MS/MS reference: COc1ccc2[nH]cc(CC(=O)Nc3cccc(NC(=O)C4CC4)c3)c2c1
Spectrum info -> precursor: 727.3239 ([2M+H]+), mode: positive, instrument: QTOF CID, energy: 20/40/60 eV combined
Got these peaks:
# MZ	abundance	assignment
364.1659	86	C21H22N3O3+
296.1401	4	C17H18N3O2+
256.0967	7
228.1024	11
188.0712	2	C11H10NO2+
177.1025	29	C10H13N2O+
160.0761	100	C10H10NO+
